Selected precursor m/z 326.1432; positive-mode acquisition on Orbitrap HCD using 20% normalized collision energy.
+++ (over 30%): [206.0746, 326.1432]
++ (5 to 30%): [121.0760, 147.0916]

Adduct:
[M+H]+
What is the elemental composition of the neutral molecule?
C17H19N5S
Precursor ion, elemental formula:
C17H20N5S+
For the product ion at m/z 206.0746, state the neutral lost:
C7H8N2
Resolved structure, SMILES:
C(C)c1cc2c(N3CCN(c4ccccn4)CC3)ncnc2s1
